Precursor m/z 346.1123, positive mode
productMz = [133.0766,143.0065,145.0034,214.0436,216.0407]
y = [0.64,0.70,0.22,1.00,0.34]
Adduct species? [M+H]+. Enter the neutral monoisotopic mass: 345.1044. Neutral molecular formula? C18H17ClFN3O. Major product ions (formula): 214.0436 C10H10ClFNO+; 143.0065 C7H5ClF+; 133.0766 C8H9N2+. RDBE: 11. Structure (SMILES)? Cc1nc2ccccc2n1CCNC(=O)Cc1c(F)cccc1Cl. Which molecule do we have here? 2-(2-chloro-6-fluorophenyl)-N-[2-(2-methyl-1H-1,3-benzodiazol-1-yl)ethyl]acetamide. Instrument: Bruker timsTOF Pro 2. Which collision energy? 40 eV. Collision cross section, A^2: 171.3.
